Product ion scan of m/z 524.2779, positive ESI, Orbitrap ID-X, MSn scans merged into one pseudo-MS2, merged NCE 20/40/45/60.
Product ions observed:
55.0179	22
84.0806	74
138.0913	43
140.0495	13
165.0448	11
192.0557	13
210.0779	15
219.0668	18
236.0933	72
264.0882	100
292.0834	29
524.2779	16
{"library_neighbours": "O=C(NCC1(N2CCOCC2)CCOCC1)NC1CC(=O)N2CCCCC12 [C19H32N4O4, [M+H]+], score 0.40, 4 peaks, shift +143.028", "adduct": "[M+H]+", "candidate_formulas": "C27H42NO7P (+1.4 ppm), C20H40ClFN9O2P (-1.7 ppm), C30H33N7O2 (+2.0 ppm), C17H43FN7O6PS (-2.1 ppm), C34H37NO4 (-3.1 ppm); 106 CHNOPSFCl formulas within 5 ppm", "formula": "C30H33N7O2", "groups": "amide, benzene ring, piperidine, pyrazole, pyrimidine", "smiles": "C=CC(=O)N1CCCC(n2nc(-c3cccc(C(=O)Nc4ccc(C(C)C)c(C)c4)c3)c3c(N)ncnc32)C1", "name": "Discontinued See A191400"}
